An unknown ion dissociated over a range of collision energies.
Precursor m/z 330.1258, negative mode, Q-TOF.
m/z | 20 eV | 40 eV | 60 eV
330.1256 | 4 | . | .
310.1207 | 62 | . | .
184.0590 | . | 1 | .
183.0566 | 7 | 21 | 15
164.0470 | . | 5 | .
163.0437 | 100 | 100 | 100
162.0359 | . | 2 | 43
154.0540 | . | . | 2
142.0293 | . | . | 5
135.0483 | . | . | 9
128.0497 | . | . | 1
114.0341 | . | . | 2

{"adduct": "[M-H]-", "fragments": "310.1207 C17H16N3O3-, 163.0437 C9H6FNO-, 162.0359 C9H5FNO-", "formula": "C17H18FN3O3", "smiles": "Cc1cc2c(F)c(OCc3nnc(C4CCCOC4)o3)ccc2[nH]1"}
